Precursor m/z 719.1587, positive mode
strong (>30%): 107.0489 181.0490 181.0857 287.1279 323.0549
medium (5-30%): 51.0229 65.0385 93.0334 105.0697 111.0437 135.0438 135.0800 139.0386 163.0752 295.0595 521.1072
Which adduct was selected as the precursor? [M+H]+. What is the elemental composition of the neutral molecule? C36H30O16. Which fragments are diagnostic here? 107.0489 = hydroxybenzyl. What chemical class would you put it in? 2-arylbenzofuran flavonoids. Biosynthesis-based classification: Shikimates and Phenylpropanoids > Lignans. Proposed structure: O=C(C=Cc1ccc(O)c2c1C(C(=O)OC(Cc1ccc(O)c(O)c1)C(=O)O)C(c1ccc(O)c(O)c1)O2)OC(Cc1ccc(O)c(O)c1)C(=O)O. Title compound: Salvianolic acid B. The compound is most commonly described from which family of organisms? Lamiaceae. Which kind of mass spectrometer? Orbitrap ID-X, MSn scans merged into one pseudo-MS2. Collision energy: merged NCE 15/20/40/60.
